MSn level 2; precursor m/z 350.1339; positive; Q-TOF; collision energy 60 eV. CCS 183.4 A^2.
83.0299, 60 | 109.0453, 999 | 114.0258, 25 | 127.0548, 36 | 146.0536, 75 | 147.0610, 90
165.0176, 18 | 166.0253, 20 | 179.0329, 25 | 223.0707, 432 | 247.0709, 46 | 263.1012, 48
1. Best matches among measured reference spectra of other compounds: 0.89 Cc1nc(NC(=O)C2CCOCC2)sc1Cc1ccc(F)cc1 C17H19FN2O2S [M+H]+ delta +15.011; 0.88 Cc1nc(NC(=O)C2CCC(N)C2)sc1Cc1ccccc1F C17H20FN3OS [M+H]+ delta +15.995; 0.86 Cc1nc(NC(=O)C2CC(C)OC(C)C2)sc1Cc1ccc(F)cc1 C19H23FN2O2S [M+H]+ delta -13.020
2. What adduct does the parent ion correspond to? [M+H]+
3. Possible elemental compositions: C10H20N7O5P (+0.8 ppm), C17H20FN3O2S (+1.7 ppm), C9H25ClFN7S2 (-5.5 ppm), C14H21F6NS (-9.4 ppm), C13H24Cl2F3N3 (-9.5 ppm); 78 CHNOPSFCl formulas within 10 ppm
4. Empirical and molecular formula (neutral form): C17H20FN3O2S
5. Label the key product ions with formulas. 263.1012 C14H16FN2S+; 247.0709 C13H12FN2S+; 223.0707 C11H12FN2S+; 109.0453 C7H6F+
6. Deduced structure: CC(=O)NC(C)(C)C(=O)Nc1nc(C)c(Cc2ccccc2F)s1
7. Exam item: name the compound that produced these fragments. 2-acetamido-N-{5-[(2-fluorophenyl)methyl]-4-methyl-1,3-thiazol-2-yl}-2-methylpropanamide
